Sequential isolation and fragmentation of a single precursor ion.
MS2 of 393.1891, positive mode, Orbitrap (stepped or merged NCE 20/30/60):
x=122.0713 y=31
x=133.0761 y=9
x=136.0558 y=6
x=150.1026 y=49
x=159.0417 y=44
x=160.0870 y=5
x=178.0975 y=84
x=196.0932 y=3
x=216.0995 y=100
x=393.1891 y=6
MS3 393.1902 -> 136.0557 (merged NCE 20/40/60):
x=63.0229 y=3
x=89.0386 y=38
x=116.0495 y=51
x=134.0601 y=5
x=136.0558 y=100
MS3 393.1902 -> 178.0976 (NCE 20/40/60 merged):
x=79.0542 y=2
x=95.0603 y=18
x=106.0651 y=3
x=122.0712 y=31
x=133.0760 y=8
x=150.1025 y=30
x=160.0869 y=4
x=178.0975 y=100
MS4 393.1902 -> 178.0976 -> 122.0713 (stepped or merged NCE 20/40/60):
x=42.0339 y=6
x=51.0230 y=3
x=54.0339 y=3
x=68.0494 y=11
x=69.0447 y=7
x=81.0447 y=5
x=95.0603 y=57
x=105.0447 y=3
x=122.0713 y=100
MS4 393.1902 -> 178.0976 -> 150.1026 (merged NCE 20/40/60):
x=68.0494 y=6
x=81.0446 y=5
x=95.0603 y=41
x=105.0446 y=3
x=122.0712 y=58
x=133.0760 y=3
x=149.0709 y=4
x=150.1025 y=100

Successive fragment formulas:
C20H24F3N4O+ -(C11H12F3N)-> C9H12N3O+ -(C3H4O)-> C6H8N3+
C20H24F3N4O+ -(C11H12F3N)-> C9H12N3O+ -(CO)-> C8H12N3+
- Ion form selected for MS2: [M+H]+
- Which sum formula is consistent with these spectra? C20H23F3N4O
- Elucidated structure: NCC1CCCn2ncc(C(=O)N(Cc3ccccc3C(F)(F)F)C3CC3)c21
